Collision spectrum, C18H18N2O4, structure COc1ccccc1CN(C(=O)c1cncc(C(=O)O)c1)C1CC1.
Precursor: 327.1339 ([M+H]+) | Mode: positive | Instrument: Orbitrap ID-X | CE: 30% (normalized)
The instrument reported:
{91.0546 = 9 C7H7+, 93.0701 = 11 C7H9+, 109.0651 = 7 C7H9O+, 121.0652 = 100 C8H9O+, 152.0348 = 15 C7H6NO3+, 164.0709 = 11 C9H10NO2+, 176.1080 = 72 C11H14NO+, 179.0456 = 7 C8H7N2O3+, 207.0772 = 7 C10H11N2O3+}
